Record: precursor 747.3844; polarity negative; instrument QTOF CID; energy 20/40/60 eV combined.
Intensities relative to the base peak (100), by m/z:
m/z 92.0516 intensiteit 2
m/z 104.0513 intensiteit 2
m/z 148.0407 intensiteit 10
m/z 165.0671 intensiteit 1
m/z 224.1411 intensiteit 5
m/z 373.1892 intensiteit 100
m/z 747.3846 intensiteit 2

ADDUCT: [2M-H]-
FORMULA: C19H26N4O4
RDBE: 9
GROUPS: carboxylic acid; amide; urea; pyridine; piperidine; pyrrolidine
SMILES: O=C(NC(Cc1ccncc1)C(=O)O)C1CCN(C(=O)N2CCCC2)CC1
